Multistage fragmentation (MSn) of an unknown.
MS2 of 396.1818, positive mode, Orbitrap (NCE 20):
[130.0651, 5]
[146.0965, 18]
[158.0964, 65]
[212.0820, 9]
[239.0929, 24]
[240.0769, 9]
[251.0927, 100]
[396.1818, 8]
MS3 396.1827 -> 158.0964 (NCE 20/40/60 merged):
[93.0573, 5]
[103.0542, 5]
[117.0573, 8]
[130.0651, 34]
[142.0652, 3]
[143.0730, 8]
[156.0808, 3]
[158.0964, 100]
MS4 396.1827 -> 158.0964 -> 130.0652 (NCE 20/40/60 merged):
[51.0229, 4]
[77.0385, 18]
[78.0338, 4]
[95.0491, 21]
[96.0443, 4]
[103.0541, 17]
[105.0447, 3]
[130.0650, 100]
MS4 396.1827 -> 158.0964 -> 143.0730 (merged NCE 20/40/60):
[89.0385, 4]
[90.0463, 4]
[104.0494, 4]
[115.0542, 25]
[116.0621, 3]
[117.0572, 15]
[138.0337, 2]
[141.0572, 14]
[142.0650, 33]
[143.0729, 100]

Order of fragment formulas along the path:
C24H22N5O+ -(C13H10N4O)-> C11H12N+ -(C2H4)-> C9H8N+
C24H22N5O+ -(C13H10N4O)-> C11H12N+ -(CH3)-> C10H9N+
{"adduct": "[M+H]+", "formula": "C24H21N5O", "smiles": "O=C(c1cc(-c2cnc3[nH]ccc3c2)ccn1)N1CC2(CCC2)C1c1cccnc1"}
